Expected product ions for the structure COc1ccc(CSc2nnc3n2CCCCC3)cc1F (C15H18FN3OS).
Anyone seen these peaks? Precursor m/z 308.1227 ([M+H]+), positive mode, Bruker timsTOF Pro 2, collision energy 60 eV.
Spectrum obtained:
139.056: 100, 77.039: 58, 96.038: 29, 105.034: 28, 109.046: 14, 124.033: 13, 91.055: 8, 95.030: 4, 83.029: 3
